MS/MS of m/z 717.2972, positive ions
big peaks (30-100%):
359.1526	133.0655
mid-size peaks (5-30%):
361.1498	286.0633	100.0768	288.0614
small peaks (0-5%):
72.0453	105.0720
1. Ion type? [2M+H]+
2. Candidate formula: C20H23ClN2O2
3. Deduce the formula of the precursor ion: C40H47Cl2N4O4+
4. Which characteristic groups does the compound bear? amide, benzene ring, aryl chloride
5. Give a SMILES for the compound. CCN(CC)C(=O)c1ccc(NC(=O)c2cccc(C)c2C)cc1Cl
6. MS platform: Bruker timsTOF Pro 2
7. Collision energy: 60 eV
8. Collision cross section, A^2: 270.0
